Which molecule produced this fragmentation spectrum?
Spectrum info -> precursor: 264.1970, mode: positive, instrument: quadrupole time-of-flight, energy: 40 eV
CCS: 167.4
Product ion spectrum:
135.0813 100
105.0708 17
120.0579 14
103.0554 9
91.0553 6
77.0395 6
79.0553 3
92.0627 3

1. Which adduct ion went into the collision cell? [M+H]+
2. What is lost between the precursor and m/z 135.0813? C7H15NO
3. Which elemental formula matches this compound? C16H25NO2
4. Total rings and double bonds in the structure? 5
5. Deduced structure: CCC1(O)CCN(Cc2ccc(C)c(OC)c2)CC1
6. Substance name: 4-ethyl-1-[(3-methoxy-4-methylphenyl)methyl]piperidin-4-ol
